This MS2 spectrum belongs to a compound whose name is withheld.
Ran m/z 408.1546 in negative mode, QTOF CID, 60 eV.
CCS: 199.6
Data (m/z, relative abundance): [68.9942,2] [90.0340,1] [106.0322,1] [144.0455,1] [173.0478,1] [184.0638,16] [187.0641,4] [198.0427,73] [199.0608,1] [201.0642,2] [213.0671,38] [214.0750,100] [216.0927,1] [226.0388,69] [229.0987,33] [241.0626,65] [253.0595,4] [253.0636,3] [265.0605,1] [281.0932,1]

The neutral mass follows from [M-H]- as 408.1546 + 1.0073 = 409.1619 Da.
Taking C20H22F3N3O3 from the 132 candidates at 10 ppm (+1.3 ppm error, RDBE 10).
Candidate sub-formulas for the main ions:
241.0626 C13H9N2O3-, loss of C7H12F3N
229.0987 C13H13N2O2-, loss of C7H8F3NO
214.0750 C12H10N2O2-, loss of C8H11F3NO
213.0671 C12H9N2O2-, loss of C8H12F3NO
184.0638 C11H8N2O-, loss of C9H13F3NO2
Fragment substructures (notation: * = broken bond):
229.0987 *Nc1cccc(-c2cc(OC)cc(OC)c2)n1
We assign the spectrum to N-[6-(3,5-dimethoxyphenyl)pyridin-2-yl]-1-(2,2,2-trifluoroethyl)pyrrolidine-3-carboxamide, formula C20H22F3N3O3, SMILES COc1cc(OC)cc(-c2cccc(NC(=O)C3CCN(CC(F)(F)F)C3)n2)c1.
